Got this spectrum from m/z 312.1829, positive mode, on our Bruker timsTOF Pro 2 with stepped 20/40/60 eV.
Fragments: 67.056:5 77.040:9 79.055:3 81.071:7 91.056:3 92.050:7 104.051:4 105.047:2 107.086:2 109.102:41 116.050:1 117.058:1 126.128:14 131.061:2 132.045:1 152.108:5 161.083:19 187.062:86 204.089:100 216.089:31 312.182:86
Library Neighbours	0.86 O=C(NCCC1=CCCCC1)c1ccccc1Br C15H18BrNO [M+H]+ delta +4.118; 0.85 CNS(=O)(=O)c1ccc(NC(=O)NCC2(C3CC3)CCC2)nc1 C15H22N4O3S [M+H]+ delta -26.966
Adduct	[M+H]+
Candidate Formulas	C17H21N5O (+3.3 ppm), C13H29NO5S (-3.3 ppm), C13H26FNO6 (+3.9 ppm), C14H25N5OS (-7.6 ppm), C14H31ClNO2P (-7.9 ppm); 19 CHNOPSFCl formulas within 10 ppm
Formula	C17H21N5O
Fragments	216.089 C10H10N5O+; 204.089 C9H10N5O+; 187.062 C9H7N4O+; 161.083 C8H9N4+; 126.128 C8H16N+; 109.102 C8H13+; 81.071 C6H9+; 77.040 C6H5+
Diagnostic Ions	77.040 = phenyl
Smiles	O=C(Nc1cnn(-c2ccccc2)n1)N1CCC1C1CCCC1
